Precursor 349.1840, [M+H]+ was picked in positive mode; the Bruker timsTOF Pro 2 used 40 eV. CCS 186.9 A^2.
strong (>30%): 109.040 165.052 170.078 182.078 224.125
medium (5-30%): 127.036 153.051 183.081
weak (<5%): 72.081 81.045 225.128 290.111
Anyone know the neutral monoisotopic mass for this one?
348.1762
Can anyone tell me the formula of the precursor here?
C18H23F2N4O+
Which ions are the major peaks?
182.078 C10H10F2N+; 170.078 C9H10F2N+; 109.040 C5H5N2O+
Assign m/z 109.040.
C5H5N2O+
Neutral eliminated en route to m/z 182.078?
C8H13N3O
What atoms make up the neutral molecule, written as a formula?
C18H22F2N4O
Compute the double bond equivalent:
9
What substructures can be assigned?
amide; tertiary amine; benzene ring; pyrrolidine; imidazole; aryl fluoride
Structure, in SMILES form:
Cc1nc(C(=O)NC2CCN(C(C)C)C2c2ccc(F)c(F)c2)c[nH]1
